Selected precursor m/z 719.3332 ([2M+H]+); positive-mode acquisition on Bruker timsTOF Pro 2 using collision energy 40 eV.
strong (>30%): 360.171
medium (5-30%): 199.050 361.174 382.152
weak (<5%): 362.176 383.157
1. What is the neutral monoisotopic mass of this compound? 359.1634
2. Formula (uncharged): C22H21N3O2
3. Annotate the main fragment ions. 360.171 C22H22N3O2+; 199.050 C11H7N2O2+
4. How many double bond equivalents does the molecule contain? 14
5. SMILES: O=C(c1cccc(Oc2cnccn2)c1)N1CCCC1Cc1ccccc1
